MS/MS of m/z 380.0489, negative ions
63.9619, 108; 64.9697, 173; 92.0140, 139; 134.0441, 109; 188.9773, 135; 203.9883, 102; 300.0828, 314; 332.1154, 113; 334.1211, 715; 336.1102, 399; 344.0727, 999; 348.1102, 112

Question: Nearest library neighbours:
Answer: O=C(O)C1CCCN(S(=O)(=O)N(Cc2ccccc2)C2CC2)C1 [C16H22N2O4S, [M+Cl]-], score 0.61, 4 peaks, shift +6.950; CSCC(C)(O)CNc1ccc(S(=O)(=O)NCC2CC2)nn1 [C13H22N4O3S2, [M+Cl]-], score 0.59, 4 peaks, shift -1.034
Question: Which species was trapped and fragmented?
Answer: [M+Cl]-
Question: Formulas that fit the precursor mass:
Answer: C13H16FN3O5S (+0.1 ppm), C10H21Cl2N5O2S (+0.6 ppm), C15H20ClNO4S (-1.9 ppm), C8H11F4N7O4 (-4.0 ppm); 44 CHNOPSFCl formulas within 5 ppm
Question: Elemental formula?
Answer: C15H20ClNO4S
Question: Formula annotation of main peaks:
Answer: 344.0727 C15H19ClNO4S-, 300.0828 C14H19ClNO2S-, 188.9773 C7H6ClO2S-, 64.9697 HO2S-, 63.9619 O2S-
Question: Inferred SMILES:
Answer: Cc1ccc(Cl)cc1S(=O)(=O)N1CCCC(CCC(=O)O)C1
Question: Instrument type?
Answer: Orbitrap ID-X, MSn scans merged into one pseudo-MS2
Question: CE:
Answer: stepped or merged NCE 15/20/40/60
